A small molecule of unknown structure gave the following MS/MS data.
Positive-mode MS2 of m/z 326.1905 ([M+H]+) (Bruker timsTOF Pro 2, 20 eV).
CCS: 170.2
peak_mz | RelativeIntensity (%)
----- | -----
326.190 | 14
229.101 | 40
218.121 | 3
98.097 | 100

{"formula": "C16H27N3O2S", "smiles": "C1CNCCC(N(CCS(=O)(=O)CC)Cc2ccccn2)C1", "name": "N-[2-(ethanesulfonyl)ethyl]-N-[(pyridin-2-yl)methyl]azepan-4-amine"}
